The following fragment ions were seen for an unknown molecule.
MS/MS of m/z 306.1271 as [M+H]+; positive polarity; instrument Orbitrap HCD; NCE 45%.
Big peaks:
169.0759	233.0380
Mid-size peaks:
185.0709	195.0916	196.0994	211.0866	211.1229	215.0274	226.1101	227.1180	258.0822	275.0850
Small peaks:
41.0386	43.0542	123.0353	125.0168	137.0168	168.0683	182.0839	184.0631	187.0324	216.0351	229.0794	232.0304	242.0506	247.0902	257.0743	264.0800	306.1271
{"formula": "C15H19N3O2S", "class": "Pyridines and derivatives / Pyridinesulfonamides", "groups": "aniline nitrogen; sulfonamide; benzene ring; pyridine", "smiles": "CNS(=O)(=O)c1cccnc1Nc1cccc(C(C)C)c1"}
